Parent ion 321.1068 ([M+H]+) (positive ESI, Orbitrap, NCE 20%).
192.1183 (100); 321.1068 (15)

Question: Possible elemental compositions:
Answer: C16H17FN2O2S (+0.1 ppm), C17H21O2PS (-1.4 ppm), C24H13F (-1.9 ppm); 33 CHNOPSFCl formulas within 5 ppm
Question: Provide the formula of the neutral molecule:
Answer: C16H17FN2O2S
Question: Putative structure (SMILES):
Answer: O=C(O)c1csc(CN2CCCC2Cc2ccc(F)cc2)n1
